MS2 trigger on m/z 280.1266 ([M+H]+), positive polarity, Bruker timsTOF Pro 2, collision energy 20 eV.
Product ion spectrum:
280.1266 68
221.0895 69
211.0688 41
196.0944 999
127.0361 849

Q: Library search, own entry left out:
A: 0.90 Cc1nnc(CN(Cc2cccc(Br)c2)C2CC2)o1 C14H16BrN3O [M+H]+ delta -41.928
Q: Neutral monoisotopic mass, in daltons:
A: 279.1183
Q: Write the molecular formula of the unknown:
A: C14H15F2N3O
Q: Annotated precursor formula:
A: C14H16F2N3O+
Q: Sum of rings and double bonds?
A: 8
Q: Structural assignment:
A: Cc1nnc(CN(Cc2ccc(F)cc2F)C2CC2)o1
